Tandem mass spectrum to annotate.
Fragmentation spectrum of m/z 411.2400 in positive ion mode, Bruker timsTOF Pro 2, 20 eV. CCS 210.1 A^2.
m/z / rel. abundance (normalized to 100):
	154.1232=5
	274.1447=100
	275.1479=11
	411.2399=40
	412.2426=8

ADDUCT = [M+H]+
FORMULA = C23H30N4O3
SMILES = CC1CCCC(C)N1C(=O)COc1ccc(C(=O)N2CCC(n3cccn3)C2)cc1
NAME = 1-(2,6-dimethylpiperidin-1-yl)-2-{4-[3-(1H-pyrazol-1-yl)pyrrolidine-1-carbonyl]phenoxy}ethan-1-one
